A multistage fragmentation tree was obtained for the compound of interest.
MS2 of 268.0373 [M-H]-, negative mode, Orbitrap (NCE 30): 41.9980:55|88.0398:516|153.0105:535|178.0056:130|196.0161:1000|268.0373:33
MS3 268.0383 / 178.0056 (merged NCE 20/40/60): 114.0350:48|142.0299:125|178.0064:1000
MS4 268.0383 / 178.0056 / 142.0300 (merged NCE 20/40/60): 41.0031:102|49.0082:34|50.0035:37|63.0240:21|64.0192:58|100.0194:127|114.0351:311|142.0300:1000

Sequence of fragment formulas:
C12H11ClNO4-, minus C3H6O3 gives C9H5ClNO-, minus ClH gives C9H4NO-
{"formula": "C12H12ClNO4", "name": "3-[(5-chloro-2,3-dihydro-1-benzofuran-2-yl)formamido]propanoic acid", "smiles": "O=C(O)CCNC(=O)C1Cc2cc(Cl)ccc2O1"}
